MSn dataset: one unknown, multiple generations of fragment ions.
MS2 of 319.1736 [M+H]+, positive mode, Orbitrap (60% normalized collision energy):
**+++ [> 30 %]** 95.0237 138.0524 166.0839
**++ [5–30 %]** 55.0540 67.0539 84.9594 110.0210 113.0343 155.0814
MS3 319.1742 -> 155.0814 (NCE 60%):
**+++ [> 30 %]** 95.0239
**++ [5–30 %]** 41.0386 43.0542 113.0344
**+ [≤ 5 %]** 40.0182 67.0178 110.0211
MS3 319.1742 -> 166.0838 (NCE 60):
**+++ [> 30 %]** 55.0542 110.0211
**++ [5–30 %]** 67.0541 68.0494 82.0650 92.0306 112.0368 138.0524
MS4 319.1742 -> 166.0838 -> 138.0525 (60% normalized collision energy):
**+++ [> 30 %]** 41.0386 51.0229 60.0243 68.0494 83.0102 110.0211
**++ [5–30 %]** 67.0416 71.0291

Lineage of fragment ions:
C14H22F3N4O+ -(C7H11N3O)-> C7H11F3N+ -(C2H4)-> C5H7F3N+
- Chemical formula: C14H21F3N4O
- SMILES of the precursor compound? CC(C)n1ccc(C(=O)NC2CCCN(CC(F)(F)F)C2)n1
